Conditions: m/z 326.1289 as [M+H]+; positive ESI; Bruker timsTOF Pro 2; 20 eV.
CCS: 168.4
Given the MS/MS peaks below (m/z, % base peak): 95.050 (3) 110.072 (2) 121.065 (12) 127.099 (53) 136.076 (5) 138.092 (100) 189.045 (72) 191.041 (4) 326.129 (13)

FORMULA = C13H19N5O3S
SMILES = CCn1cnnc1CNS(=O)(=O)N1CCCC1c1ccco1
